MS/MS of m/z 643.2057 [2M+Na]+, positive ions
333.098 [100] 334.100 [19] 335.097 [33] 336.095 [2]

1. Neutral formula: C15H19ClN2O3
2. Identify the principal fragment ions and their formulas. 333.098 C15H19ClN2NaO3+
3. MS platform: Bruker timsTOF Pro 2
4. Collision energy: 40 eV
5. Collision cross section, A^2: 238.0
